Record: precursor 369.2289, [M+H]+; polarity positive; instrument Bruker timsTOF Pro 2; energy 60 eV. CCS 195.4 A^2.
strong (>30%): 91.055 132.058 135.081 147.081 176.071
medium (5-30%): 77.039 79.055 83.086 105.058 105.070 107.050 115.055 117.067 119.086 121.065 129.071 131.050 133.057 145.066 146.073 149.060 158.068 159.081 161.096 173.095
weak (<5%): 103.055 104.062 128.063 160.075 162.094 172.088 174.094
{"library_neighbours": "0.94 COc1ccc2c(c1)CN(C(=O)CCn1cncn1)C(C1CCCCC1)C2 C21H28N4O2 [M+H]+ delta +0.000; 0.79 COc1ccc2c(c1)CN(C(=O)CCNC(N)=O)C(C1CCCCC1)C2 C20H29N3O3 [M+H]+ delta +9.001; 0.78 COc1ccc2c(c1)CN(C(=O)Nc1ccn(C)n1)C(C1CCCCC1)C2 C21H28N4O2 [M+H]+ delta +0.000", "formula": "C21H28N4O2", "smiles": "COc1ccc2c(c1)CN(C(=O)CCn1ccnn1)C(C1CCCCC1)C2"}
